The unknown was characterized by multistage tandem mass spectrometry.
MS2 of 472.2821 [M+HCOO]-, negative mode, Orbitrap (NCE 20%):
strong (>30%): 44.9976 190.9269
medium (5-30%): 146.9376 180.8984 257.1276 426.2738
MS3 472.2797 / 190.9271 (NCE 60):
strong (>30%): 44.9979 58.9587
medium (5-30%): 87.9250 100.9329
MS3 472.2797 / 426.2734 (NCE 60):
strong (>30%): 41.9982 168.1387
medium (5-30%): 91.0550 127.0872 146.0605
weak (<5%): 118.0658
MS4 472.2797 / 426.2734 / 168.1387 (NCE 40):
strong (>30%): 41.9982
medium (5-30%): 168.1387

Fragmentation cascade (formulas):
C26H38N3O5-, minus CH2O2 gives C25H36N3O3-, minus C15H18N2O2 gives C10H18NO-
Q: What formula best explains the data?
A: C25H37N3O3
Q: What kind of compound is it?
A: Organic acids and derivatives > Carboxylic acids and derivatives
Q: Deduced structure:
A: CC(C)C1CCC(C(=O)NC(Cc2ccccc2)C(=O)N2CCC(C(N)=O)CC2)CC1
